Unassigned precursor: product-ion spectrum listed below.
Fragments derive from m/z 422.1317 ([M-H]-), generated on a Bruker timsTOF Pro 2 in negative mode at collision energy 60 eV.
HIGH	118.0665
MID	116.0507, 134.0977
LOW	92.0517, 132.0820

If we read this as [M-H]-, the neutral should be 422.1317 + 1.0073 = 423.1390 Da.
At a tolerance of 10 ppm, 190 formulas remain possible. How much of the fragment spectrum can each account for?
C19H18FN9S 0.0 ppm, 100%
C28H22ClNO 0.0 ppm, 100%
C17H21N5O8 -0.1 ppm, 100%
C20H26ClN3O3S +1.5 ppm, 100%
Both C20H26ClN3O3S and C17H21N5O8 annotate the same product ions, yet the formula is C20H26ClN3O3S (+1.5 ppm, RDBE 9).
Main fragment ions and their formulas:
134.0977 C9H12N-, loss of C11H13ClN2O3S
118.0665 C8H8N-, loss of C12H17ClN2O3S
116.0507 C8H6N-, loss of C12H19ClN2O3S
Which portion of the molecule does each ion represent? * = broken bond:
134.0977 *C(c1ccncc1)C(C)C
Structure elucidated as CCN(CC)S(=O)(=O)c1cc(NC(=O)C(c2ccncc2)C(C)C)ccc1Cl; its formula is C20H26ClN3O3S.
